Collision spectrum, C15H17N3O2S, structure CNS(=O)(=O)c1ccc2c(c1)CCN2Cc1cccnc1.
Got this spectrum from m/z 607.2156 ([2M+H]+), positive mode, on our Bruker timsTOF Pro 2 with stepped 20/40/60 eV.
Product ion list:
BIG PEAKS (over 30%): 225.1028, 209.1080. MID-SIZE PEAKS (5 to 30%): 94.0653. SMALL PEAKS (up to 5%): 92.0494.
Ion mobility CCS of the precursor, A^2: 234.7
